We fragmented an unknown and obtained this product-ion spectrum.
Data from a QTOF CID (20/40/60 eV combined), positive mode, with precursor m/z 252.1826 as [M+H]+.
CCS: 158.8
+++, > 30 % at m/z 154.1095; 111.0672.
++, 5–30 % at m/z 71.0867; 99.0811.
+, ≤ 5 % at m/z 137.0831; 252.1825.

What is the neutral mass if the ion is [M+H]+? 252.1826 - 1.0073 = 251.1753 Da.
There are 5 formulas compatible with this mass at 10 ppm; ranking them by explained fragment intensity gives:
C9H22FN5O2 -1.7 ppm, 100%
C12H21N5O +2.8 ppm, 100%
C10H26N3O2P -3.7 ppm, 100%
C11H26ClN3O -4.4 ppm, 16%
C11H25NO5 +8.2 ppm, 15%
Tied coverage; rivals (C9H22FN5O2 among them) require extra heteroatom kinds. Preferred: C12H21N5O, +2.8 ppm, RDBE 5.
Explained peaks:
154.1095 C6H12N5+, loss of C6H10O
111.0672 C4H7N4+, loss of C8H15NO
99.0811 C6H11O+, loss of C6H11N5
71.0867 C5H11+, loss of C7H11N5O
Product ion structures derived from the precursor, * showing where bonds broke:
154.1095 *NC(C)c1nnnn1C1CC1
111.0672 *c1nnnn1C1CC1
99.0811 *C(=O)C(CC)CC
71.0867 *C(CC)CC
Top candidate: N-[1-(1-cyclopropyl-1H-1,2,3,4-tetrazol-5-yl)ethyl]-2-ethylbutanamide, C12H21N5O, SMILES CCC(CC)C(=O)NC(C)c1nnnn1C1CC1
